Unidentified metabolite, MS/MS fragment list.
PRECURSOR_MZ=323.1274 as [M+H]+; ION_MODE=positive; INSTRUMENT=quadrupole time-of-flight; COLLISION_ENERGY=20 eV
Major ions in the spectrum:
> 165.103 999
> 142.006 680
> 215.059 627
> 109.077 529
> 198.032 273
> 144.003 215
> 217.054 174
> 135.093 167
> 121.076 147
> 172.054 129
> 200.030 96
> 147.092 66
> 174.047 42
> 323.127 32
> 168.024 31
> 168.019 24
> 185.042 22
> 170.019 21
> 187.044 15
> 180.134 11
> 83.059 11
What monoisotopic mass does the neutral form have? 322.1197. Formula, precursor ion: C15H20ClN4O2+. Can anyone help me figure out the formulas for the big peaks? 215.059 C9H12ClN2O2+, 198.032 C9H9ClNO2+, 168.024 C8H7ClNO+, 165.103 C9H13N2O+, 147.092 C9H11N2+, 142.006 C6H5ClNO+, 121.076 C7H9N2+, 109.077 C6H9N2+. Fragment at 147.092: C9H11N2+. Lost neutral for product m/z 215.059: C6H8N2. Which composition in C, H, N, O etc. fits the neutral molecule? C15H19ClN4O2. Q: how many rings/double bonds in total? 8. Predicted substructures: amide; pyrazole; aryl chloride. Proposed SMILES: Clc1cc(C(=O)NC2CCOC(c3cnn(C)c3)C2)n(C)c1.
